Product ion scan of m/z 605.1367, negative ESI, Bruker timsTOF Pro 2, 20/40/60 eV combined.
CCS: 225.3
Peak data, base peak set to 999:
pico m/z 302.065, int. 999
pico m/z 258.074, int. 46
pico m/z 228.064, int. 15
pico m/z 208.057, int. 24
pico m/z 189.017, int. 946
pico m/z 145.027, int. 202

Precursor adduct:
[2M-H]-
Elemental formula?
C13H12F3NO4
Structural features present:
carboxylic acid; amide; benzene ring; morpholine; trifluoromethyl
Give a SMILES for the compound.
c1(C(F)(F)F)cccc(C(=O)N2CCOCC2C(=O)O)c1
